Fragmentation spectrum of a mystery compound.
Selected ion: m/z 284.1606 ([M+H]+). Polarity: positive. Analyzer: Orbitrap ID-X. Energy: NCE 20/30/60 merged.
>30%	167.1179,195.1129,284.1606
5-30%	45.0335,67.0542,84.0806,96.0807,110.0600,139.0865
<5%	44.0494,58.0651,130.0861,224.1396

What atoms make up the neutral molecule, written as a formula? C13H21N3O4. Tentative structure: COCC(=O)NCCCN1C(=O)NC2(CCCC2)C1=O.
